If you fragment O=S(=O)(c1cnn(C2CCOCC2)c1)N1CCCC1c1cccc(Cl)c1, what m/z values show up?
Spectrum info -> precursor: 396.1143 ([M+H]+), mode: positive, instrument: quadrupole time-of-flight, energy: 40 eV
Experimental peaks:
MID-SIZE PEAKS [5-30%]: 85.066 [C5H9O+] / 125.016 [C7H6Cl+] / 129.071 [C10H9+] / 130.078 [C10H10+] / 160.018 / 180.058 [C10H11ClN+] / 200.050 / 215.049 / 219.028 / 312.058 [C13H15ClN3O2S+]
BIG PEAKS [30-100%]: 130.992 [C3H3N2O2S+] / 165.047 [C10H10Cl+]
